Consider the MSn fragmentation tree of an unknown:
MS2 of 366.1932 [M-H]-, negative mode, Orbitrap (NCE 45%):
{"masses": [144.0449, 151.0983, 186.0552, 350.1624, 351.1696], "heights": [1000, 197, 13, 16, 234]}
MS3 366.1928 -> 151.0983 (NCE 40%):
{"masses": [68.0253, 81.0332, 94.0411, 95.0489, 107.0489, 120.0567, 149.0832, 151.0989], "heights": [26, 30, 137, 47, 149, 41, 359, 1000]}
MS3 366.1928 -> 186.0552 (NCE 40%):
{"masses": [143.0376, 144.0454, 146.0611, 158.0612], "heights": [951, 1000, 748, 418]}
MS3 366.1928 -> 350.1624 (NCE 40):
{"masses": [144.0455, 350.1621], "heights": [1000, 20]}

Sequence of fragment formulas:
C20H24N5O2- -(C13H13NO2)-> C7H11N4-
C20H24N5O2- -(C9H16N4)-> C11H8NO2-
C20H24N5O2- -(CH4)-> C19H20N5O2-
Formula	C20H25N5O2
Smiles	CCn1cnnc1C1CCN(C(=O)Cc2c[nH]c3ccc(OC)cc23)CC1
